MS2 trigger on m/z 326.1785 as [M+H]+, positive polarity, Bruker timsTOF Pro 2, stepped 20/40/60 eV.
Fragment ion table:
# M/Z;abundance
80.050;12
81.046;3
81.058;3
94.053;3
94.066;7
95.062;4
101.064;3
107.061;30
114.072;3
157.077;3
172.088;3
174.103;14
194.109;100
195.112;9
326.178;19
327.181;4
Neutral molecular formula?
C18H20FN5
Q: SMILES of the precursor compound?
N#Cc1ccc(CNCC2CC(F)CN2Cc2ncccn2)cc1
